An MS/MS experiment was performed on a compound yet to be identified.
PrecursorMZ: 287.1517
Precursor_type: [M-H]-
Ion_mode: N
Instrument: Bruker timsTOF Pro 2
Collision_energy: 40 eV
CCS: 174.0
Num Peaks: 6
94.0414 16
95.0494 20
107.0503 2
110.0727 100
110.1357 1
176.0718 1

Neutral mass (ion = [M-H]-): 287.1517 + 1.0073 = 288.1590 Da.
We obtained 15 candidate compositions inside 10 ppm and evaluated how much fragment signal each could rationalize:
C8H20N10S -1.2 ppm, 99%
C15H20N4O2 +1.2 ppm, 99%
C15H28OS2 +2.8 ppm, 99%
C10H21ClN8 +4.2 ppm, 99%
The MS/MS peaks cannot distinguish C15H20N4O2 from C8H20N10S. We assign C15H20N4O2 (+1.2 ppm error, RDBE 8).
Fragment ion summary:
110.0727 C5H8N3-, loss of C10H11NO2
95.0494 C6H7O-, loss of C9H12N4O
94.0414 C4H4N3-, loss of C11H15NO2
Fragment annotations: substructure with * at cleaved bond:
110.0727 *n1cnnc1C(C)C
95.0494 *c1cccc(*)c1O
Structure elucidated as Cc1cccc(C(=O)NCCn2cnnc2C(C)C)c1O; its formula is C15H20N4O2.
